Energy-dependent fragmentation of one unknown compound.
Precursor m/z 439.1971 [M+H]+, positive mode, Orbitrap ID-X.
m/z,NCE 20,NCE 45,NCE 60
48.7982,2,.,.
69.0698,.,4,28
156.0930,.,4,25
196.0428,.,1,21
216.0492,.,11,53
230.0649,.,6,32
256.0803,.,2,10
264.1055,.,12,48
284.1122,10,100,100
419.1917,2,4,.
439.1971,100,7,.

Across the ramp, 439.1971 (C19H23F4N8+) is the base peak at the low end and 284.1122 (C12H13F3N5+) at the high end.
Give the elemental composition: C19H22F4N8
Enter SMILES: CCc1ncnc(N(C)CC2CCN(c3ccc4nnc(C(F)(F)F)n4n3)CC2)c1F
